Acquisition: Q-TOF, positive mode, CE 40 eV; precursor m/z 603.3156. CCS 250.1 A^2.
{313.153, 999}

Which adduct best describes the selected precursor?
[2M+Na]+
Write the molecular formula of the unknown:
C16H22N2O3
Fragmentation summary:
313.153 C16H22N2NaO3+
